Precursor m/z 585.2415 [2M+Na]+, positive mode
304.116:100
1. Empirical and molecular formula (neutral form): C14H19NO5
2. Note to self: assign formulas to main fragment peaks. 304.116 C14H19NNaO5+
3. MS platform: Bruker timsTOF Pro 2
4. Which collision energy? 20/40/60 eV combined
5. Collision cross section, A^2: 218.9
